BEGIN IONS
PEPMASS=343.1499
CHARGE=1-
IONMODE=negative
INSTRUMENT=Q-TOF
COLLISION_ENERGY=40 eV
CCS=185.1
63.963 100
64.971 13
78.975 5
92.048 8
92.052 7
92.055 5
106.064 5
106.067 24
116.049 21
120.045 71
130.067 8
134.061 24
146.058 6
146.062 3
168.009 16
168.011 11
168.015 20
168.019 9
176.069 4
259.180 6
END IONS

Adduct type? [M-H]-
Neutral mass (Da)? 344.1570
Which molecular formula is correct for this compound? C16H25FN2O3S
Can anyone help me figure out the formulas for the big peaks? 64.971 HO2S-; 63.963 O2S-
Structure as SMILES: CC1CCN(CC(O)CNS(=O)(=O)Cc2ccccc2F)CC1
